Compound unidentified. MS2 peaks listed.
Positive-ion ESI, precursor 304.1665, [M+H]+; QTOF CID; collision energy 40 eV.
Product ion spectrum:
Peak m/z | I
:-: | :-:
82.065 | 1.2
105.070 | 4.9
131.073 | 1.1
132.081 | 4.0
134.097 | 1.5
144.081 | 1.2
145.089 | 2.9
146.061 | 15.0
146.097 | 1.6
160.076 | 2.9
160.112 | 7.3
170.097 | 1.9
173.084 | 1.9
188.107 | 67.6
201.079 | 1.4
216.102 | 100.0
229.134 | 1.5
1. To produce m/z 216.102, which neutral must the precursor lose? C3H8N2O
2. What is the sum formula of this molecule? C16H21N3O3
3. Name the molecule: 2-{[1-(3,4-dimethylphenyl)-2-oxopyrrolidin-3-yl]formamido}-N-methylacetamide
4. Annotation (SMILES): CNC(=O)CNC(=O)C1CCN(c2ccc(C)c(C)c2)C1=O
